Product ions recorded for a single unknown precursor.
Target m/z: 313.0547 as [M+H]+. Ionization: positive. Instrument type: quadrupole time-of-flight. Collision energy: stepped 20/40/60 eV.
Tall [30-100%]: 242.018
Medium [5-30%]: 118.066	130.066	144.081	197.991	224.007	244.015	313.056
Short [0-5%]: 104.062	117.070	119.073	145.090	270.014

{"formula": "C13H17BrN2O2", "smiles": "CC(N)C(=O)N1CCOC(c2ccccc2Br)C1"}
